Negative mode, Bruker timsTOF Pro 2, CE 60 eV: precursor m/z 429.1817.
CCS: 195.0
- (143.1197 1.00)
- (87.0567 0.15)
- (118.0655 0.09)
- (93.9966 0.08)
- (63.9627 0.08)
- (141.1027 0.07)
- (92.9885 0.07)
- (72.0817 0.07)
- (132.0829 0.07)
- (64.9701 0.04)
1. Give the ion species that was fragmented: [M+HCOO]-
2. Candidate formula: C17H28N4O4S
3. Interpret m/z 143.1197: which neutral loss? C11H14N2O5S
4. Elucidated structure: CNS(=O)(=O)Cc1ccc(CNC(=O)N(C)CC(=O)NC(C)(C)C)cc1
